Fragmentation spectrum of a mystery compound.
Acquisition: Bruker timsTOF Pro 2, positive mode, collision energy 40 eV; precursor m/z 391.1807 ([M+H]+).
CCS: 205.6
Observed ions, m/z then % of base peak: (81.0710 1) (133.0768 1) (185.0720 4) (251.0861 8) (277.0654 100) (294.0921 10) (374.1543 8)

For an [M+H]+ ion, the uncharged species has mass 391.1807 - 1.0073 = 390.1734 Da.
Mass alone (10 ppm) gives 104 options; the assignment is C19H26N4O3S, error +2.2 ppm, RDBE 9.
Explaining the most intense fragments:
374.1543 C19H24N3O3S+, loss of ammonia (H3N)
294.0921 C13H16N3O3S+, loss of C6H11N
277.0654 C13H13N2O3S+, loss of C6H14N2
251.0861 C12H15N2O2S+, loss of C7H12N2O
185.0720 C11H9N2O+, loss of C8H18N2O2S
It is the C19H26N4O3S compound drawn as Cc1nc2cc(C(=O)NC3CCCCC3N)ccc2n1C1CCS(=O)(=O)C1.
